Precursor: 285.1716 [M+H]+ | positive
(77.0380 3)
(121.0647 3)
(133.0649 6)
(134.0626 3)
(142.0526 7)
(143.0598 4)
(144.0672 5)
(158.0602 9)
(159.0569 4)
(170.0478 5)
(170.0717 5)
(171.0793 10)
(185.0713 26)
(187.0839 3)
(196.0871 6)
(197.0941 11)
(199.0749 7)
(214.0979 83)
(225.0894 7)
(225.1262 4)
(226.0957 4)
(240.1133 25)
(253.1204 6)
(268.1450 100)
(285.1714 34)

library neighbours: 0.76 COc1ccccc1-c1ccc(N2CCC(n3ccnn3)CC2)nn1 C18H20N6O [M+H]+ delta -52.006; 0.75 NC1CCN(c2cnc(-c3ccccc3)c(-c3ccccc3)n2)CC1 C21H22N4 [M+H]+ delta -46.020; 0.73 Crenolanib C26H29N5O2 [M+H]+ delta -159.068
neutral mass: 284.1637
formula: C16H20N4O
precursor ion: C16H21N4O+
fragments: 268.1450 C16H18N3O+, 214.0979 C12H12N3O+, 185.0713 C11H9N2O+
rdbe: 9
smiles: COc1ccc(-c2ccnc(N3CCC(N)CC3)n2)cc1
instrument: Bruker timsTOF Pro 2
collision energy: 20/40/60 eV combined
ccs: 170.4
